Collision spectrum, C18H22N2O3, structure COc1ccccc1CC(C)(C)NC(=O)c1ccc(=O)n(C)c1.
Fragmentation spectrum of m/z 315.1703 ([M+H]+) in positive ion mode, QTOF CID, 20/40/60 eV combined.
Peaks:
78.0340 <4>(C5H4N+) 80.0496 <3>(C5H6N+) 92.0497 <4>(C6H6N+) 108.0447 <26>(C6H6NO+) 110.0603 <14>(C6H8NO+) 122.0241 <4>(C6H4NO2+) 136.0395 <3>(C7H6NO2+) 153.0665 <100>(C7H9N2O2+) 315.1707 <85>(C18H23N2O3+)
